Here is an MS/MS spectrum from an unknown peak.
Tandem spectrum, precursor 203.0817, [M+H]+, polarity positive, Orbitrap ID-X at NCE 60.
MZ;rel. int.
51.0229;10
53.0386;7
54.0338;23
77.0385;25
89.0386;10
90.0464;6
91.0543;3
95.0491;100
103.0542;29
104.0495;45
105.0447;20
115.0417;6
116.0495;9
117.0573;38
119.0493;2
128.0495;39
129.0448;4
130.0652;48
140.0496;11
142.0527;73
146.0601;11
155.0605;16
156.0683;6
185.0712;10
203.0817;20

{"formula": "C11H10N2O2", "smiles": "Cc1cn(-c2ccccc2)nc1C(=O)O"}
